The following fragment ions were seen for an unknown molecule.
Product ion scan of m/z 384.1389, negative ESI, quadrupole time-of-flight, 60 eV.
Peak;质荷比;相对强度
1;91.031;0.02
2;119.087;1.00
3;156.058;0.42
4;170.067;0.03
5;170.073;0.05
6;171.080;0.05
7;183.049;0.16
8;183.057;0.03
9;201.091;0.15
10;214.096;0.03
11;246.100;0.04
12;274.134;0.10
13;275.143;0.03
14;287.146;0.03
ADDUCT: [M-H]-
PRECURSOR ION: C20H22N3O3S-
FRAGMENTS: 183.049 C9H11O2S-, 170.073 C10H8N3-, 156.058 C9H6N3-, 119.087 C9H11-
FORMULA: C20H23N3O3S
RDBE: 11
SMILES: Cc1cc(C)c(S(=O)(=O)Nc2ccc3[nH]c(C4CCCO4)nc3c2)c(C)c1
